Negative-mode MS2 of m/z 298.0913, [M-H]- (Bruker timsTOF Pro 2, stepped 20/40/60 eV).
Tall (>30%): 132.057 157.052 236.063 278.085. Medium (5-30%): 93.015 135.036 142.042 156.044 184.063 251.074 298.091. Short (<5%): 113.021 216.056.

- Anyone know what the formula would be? C15H11F2N5
- Any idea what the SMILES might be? NC1=Nc2nc3ccccc3n2C(c2ccc(F)cc2F)N1
- Common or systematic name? 13-(2,4-difluorophenyl)-1,8,10,12-tetraazatricyclo[7.4.0.0,2,7]trideca-2,4,6,8,10-pentaen-11-amine
